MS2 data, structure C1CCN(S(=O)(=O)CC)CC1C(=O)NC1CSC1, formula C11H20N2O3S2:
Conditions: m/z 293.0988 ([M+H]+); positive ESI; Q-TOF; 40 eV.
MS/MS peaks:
MEDIUM (5–30 %)	122.027 [C3H8NO2S+] 136.043 [C4H10NO2S+] 139.123 [C8H15N2+] 203.085 [C8H15N2O2S+]
TALL (> 30 %)	73.011 [C3H5S+] 84.081 [C5H10N+] 111.092 [C6H11N2+] 176.074 [C7H14NO2S+]
CCS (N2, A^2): 160.2
